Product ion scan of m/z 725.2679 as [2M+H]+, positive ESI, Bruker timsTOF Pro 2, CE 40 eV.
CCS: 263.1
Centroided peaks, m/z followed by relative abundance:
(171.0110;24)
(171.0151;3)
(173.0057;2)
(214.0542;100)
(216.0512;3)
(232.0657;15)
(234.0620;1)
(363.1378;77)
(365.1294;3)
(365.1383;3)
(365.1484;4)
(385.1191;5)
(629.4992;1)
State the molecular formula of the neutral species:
C18H22N2O4S
Q: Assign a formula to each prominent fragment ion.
214.0542 C9H12NO3S+, 171.0110 C7H7O3S+
Calculate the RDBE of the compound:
9
Compound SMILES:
COc1ccc(S(=O)(=O)N(C)CC(=O)Nc2c(C)cccc2C)cc1
